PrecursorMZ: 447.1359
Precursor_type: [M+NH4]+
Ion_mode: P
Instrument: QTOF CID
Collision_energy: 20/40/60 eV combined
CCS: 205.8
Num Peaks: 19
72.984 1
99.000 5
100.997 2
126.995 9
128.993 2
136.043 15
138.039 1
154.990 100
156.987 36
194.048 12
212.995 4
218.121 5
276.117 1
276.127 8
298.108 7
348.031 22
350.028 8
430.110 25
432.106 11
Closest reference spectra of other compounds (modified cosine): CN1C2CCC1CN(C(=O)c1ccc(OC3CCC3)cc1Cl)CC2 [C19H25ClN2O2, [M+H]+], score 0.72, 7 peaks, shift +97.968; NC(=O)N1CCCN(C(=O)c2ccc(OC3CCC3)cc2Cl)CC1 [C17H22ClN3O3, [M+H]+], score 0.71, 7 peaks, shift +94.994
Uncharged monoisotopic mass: 429.1013
Which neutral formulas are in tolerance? C19H24ClNO6S (+1.8 ppm), C14H25Cl2F4N3OS (-2.5 ppm), C15H14F3N7O5 (+2.9 ppm), C14H25Cl2N5O4S (+3.8 ppm), C17H21ClFN5O3S (-3.9 ppm); 244 CHNOPSFCl formulas within 10 ppm
Proposed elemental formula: C19H24ClNO6S
Precursor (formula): C19H28ClN2O6S+
Please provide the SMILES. O=C(OCC(=O)N(C1CCCCC1)C1CCS(=O)(=O)C1)c1cc(Cl)ccc1O
